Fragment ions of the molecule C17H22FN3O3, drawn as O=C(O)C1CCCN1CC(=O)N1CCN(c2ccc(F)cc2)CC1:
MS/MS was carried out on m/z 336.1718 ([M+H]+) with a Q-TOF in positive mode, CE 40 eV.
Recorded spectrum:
| mass | RelativeIntensity % |
| ----- | ----- |
| 128.072 | 100 |
| 100.076 | 81 |
| 84.082 | 22 |
| 82.066 | 10 |
| 110.061 | 7 |
| 70.066 | 6 |
| 181.114 | 5 |
| 290.167 | 5 |
Collision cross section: 185.6
